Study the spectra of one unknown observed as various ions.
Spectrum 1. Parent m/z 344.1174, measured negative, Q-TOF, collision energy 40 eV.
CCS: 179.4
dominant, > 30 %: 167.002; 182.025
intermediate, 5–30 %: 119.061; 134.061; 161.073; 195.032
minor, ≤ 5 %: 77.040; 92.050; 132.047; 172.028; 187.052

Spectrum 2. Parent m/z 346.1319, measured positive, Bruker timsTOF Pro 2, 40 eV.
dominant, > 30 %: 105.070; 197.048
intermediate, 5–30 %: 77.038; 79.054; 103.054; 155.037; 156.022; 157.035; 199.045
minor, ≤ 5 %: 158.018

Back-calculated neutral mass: 345.1247 from 344.1174 as [M-H]-; 345.1246 from 346.1319 as [M+H]+.
- Determine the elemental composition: C18H20ClN3O2
- What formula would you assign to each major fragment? from the [M-H]- precursor, 195.032 C9H8ClN2O-; 167.002 C7H4ClN2O-; 161.073 C9H9N2O-; 134.061 C8H8NO-; 119.061 C7H7N2-
- Structure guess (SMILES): CC(=O)Nc1ccc(NCC(=O)NC(C)c2ccccc2)c(Cl)c1
